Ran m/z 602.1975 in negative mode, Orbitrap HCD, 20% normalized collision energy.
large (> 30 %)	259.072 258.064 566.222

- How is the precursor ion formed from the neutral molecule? [M+Cl]-
- Neutral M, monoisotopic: 567.2282
- Neutral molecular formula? C32H30FN5O4
- What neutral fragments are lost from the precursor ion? ClH (hydrogen chloride) to 566.222
- 2D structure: N#Cc1ccc(N2CCN(Cc3ccc(COc4cccc5c4CN(C4CCC(=O)NC4=O)C5=O)cc3)CC2)c(F)c1
- Identified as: Mezigdomide
